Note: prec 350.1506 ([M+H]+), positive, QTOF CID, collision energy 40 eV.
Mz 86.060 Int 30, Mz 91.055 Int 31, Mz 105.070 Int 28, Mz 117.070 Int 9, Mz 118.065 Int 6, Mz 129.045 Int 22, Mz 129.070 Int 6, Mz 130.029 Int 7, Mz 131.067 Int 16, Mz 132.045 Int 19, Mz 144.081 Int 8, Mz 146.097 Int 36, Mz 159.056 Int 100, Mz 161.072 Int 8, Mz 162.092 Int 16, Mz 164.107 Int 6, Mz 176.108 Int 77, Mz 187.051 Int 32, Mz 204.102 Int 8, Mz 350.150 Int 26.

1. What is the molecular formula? C20H19N3O3
2. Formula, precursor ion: C20H20N3O3+
3. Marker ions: 91.055 = benzyl/tropylium
4. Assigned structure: O=C(Cn1cnc2ccccc2c1=O)N1CCOC(c2ccccc2)C1
